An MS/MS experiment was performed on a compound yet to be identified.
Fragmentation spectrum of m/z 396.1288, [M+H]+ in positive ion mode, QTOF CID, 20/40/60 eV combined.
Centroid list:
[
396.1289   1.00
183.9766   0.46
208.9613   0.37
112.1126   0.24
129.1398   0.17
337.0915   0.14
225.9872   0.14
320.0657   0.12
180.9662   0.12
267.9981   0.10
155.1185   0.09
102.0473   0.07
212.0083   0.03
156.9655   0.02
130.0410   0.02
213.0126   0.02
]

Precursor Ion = C18H27BrN3O2+
Formula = C18H26BrN3O2
Rdbe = 7
Smiles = CC(=O)NC(CC(=O)N1CCCC(C(C)N)C1)c1ccc(Br)cc1
